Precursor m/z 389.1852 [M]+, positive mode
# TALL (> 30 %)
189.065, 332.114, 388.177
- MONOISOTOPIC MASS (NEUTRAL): 389.1852
- Candidate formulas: C22H23N5O2 (+1.5 ppm), C14H27N7O4S (+3.1 ppm), C12H30ClFN7O2P (-3.5 ppm), C14H27F4N5OS (-3.8 ppm), C16H25F2N5O4 (-4.4 ppm); 40 CHNOPSFCl formulas within 5 ppm
- Top-ranked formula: C22H23N5O2
- Label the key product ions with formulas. 388.177 C22H22N5O2+, 332.114 C18H14N5O2+
- Which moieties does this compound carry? carboxylic acid; aniline nitrogen; benzene ring; piperidine; pyrimidine
- Any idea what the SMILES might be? O=C(O)c1cccc(Nc2ccnc(Nc3ccc(N4CCCCC4)cc3)n2)c1
- MS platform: Orbitrap ID-X
- Which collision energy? NCE 60%
